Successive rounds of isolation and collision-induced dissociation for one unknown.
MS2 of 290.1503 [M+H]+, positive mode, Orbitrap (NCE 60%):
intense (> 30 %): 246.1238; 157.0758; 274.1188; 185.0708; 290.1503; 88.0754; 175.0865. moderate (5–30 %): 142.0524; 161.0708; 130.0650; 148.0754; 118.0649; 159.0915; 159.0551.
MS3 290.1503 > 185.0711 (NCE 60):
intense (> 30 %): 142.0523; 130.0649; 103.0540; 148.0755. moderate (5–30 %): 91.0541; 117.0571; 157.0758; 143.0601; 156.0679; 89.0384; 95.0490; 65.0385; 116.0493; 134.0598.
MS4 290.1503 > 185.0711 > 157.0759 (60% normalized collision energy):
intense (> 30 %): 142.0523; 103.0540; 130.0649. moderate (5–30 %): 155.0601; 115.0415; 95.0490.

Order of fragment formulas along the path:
C15H20N3O3+ -(C4H11NO2)-> C11H9N2O+ -(CO)-> C10H9N2+
Q: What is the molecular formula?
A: C15H19N3O3
Q: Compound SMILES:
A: Cc1cc(C(C)O)c2nc(N3CCOCC3)cc(=O)n2c1
